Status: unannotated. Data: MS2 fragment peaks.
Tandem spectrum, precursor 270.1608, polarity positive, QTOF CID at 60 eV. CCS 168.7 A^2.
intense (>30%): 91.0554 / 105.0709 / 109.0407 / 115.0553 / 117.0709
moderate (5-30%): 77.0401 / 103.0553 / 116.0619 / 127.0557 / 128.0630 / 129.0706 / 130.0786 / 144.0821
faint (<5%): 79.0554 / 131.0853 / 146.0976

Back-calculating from [M+H]+, 270.1608 - 1.0073 yields a neutral mass of 269.1535 Da.
My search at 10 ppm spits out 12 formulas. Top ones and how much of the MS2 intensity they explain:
C13H20FN3O2 -1.6 ppm, 70%
C16H19N3O +2.6 ppm, 93%
C14H24NO2P -3.5 ppm, 61%
C9H16FN9 +8.4 ppm, 84%
C13H23N3OS -9.9 ppm, 61%
Only C16H19N3O explains m/z 109.0407, assigning it to C5H5N2O+; C9H16FN9 does not.
Selected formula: C16H19N3O (error +2.6 ppm, RDBE 9).
Assigned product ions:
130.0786 C10H10+, loss of C6H10N3O
129.0706 C10H9+, loss of C6H11N3O
128.0630 C10H8+, loss of C6H12N3O
117.0709 C9H9+, loss of C7H11N3O
115.0553 C9H7+, loss of C7H13N3O
109.0407 C5H5N2O+, loss of C11H15N
105.0709 C8H9+, loss of C8H11N3O
103.0553 C8H7+, loss of C8H13N3O
91.0554 C7H7+, loss of C9H13N3O; benzyl/tropylium
Fragments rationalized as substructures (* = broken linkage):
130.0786 *CC(c1ccccc1)C(*)C
129.0706 *CC(c1ccccc1)C(*)C
109.0407 *C(=O)c1ccnn1C
105.0709 *CC(*)c1ccccc1
Best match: CC1C(c2ccccc2)CCN1C(=O)c1ccnn1C [C16H19N3O]
